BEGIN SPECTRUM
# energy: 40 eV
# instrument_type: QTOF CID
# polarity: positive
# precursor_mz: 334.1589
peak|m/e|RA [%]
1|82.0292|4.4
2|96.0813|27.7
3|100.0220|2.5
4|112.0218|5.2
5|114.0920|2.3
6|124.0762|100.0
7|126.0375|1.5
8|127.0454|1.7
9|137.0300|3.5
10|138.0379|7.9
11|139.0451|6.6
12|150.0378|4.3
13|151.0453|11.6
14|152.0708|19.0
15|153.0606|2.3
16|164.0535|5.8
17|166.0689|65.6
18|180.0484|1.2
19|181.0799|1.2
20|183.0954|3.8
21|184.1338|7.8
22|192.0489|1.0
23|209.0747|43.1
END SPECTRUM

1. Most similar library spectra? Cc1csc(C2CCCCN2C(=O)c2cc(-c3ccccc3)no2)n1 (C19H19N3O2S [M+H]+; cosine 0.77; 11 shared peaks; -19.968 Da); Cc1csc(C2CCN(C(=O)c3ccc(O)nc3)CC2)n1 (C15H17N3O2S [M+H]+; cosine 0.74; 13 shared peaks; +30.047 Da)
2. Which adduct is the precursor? [M+H]+
3. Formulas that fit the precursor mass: C17H23N3O2S (+1.6 ppm), C12H24ClN7S (+4.1 ppm), C14H22ClF2N5 (-4.7 ppm), C19H21F2NO2 (-7.2 ppm), C11H23ClF3N5O (-8.1 ppm); 45 CHNOPSFCl formulas within 10 ppm
4. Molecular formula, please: C17H23N3O2S
5. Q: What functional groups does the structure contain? amide, piperidine, thiazole
6. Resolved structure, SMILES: Cc1cnc(C2CCN(C(=O)c3oc(C(C)C)nc3C)CC2)s1
